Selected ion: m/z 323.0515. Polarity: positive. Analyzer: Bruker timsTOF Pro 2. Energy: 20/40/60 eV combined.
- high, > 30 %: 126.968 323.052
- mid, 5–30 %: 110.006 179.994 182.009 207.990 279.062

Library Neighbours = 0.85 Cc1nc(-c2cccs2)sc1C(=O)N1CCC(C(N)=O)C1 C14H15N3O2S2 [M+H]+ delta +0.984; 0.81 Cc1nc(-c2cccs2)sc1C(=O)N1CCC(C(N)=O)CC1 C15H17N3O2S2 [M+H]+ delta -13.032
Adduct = [M+H]+
Neutral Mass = 322.0446
Candidate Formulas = C14H14N2O3S2 (-1.1 ppm), C15H15O4PS (+4.2 ppm), C12H13F2O6P (+7.6 ppm); 98 CHNOPSFCl formulas within 10 ppm
Formula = C14H14N2O3S2
Fragments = 279.062 C13H15N2OS2+, 207.990 C9H6NOS2+, 182.009 C8H8NS2+, 179.994 C8H6NS2+, 110.006 C5H4NS+
Neutral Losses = CO2 (carbon dioxide) to 279.062
Smiles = Cc1nc(-c2cccs2)sc1C(=O)N1CCCC1C(=O)O
